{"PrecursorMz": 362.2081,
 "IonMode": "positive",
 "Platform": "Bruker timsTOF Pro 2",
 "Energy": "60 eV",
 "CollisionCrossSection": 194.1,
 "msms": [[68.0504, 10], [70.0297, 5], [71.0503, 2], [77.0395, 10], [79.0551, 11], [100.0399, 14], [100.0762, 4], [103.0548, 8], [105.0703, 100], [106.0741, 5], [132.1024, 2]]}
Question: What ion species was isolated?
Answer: [M+H]+
Question: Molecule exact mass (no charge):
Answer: 361.2002
Question: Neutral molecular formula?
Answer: C19H27N3O4
Question: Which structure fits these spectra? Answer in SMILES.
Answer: COC1CN(C(=O)NC2CCN(Cc3ccc(C)cc3)C2=O)CC1OC
Question: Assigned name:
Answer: (3R,4S)-3,4-dimethoxy-N-{1-[(4-methylphenyl)methyl]-2-oxopyrrolidin-3-yl}pyrrolidine-1-carboxamide
